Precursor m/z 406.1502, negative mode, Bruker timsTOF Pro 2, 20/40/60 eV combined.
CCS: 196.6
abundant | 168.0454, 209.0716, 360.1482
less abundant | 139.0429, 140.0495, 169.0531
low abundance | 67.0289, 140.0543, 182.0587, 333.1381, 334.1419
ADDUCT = [M+HCOO]-
NEUTRAL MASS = 361.1539
FORMULA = C20H19N5O2
FRAGMENTS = 360.1482 C20H18N5O2-, 209.0716 C13H9N2O-, 67.0289 C3H3N2-
RDBE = 14
SMILES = n1c(-c2ccccc2)cc(C(=O)NCCCn2cccn2)c2c(C)noc12
NAME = 3-methyl-6-phenyl-N-[3-(1H-pyrazol-1-yl)propyl]-[1,2]oxazolo[5,4-b]pyridine-4-carboxamide
